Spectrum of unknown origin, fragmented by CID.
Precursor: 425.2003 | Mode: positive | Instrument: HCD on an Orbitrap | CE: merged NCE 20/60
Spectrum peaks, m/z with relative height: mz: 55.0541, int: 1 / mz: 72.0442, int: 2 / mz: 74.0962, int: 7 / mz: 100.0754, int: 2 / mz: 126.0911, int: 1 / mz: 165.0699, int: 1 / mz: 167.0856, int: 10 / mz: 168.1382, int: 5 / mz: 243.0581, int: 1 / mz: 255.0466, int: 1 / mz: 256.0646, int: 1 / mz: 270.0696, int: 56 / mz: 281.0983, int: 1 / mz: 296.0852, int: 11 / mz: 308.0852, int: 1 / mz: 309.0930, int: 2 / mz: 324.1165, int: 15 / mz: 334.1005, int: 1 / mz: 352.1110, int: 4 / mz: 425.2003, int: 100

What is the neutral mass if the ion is [M+H]+? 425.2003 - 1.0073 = 424.1930 Da.
Within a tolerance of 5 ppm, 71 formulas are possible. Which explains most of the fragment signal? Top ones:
C15H24N10O5 -0.2 ppm, 98%
C22H30ClFN2O3 +0.3 ppm, 94%
C23H28N4O2S -0.6 ppm, 99%
C21H30FN2O4P +0.7 ppm, 97%
C20H26F2N4O4 +1.9 ppm, 98%
Selected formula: C23H28N4O2S (error -0.6 ppm, RDBE 12).
Explained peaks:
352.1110 C19H18N3O2S+, loss of diethylamine (C4H11N)
324.1165 C18H18N3OS+, loss of C5H11NO
296.0852 C16H14N3OS+, loss of C7H15NO
270.0696 C14H12N3OS+, loss of C9H17NO
168.1382 C10H18NO+, loss of C13H11N3OS
74.0962 C4H12N+, loss of C19H17N3O2S
Result: N,N-DIETHYL-1-[5-(3-METHOXYPHENYL)-[1,3]THIAZOLO[5,4-B]PYRIDIN-2-YL]PIPERIDINE-4-CARBOXAMIDE | C23H28N4O2S | CCN(CC)C(=O)C1CCN(c2nc3ccc(-c4cccc(OC)c4)nc3s2)CC1
